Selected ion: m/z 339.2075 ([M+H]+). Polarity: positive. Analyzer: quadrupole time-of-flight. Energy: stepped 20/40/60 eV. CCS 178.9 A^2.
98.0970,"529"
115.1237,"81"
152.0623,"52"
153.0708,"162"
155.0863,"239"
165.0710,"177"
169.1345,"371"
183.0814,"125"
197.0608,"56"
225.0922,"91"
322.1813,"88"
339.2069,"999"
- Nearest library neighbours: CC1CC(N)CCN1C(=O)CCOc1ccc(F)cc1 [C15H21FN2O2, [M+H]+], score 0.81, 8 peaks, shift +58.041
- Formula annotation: C21H26N2O2
- Give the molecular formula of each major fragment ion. 169.1345 C9H17N2O+; 165.0710 C13H9+; 155.0863 C12H11+; 153.0708 C12H9+; 98.0970 C6H12N+
- Notes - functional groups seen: amide, primary amine, benzene ring, piperidine
- SMILES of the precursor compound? CC1CC(N)CCN1C(=O)CCOc1ccccc1-c1ccccc1
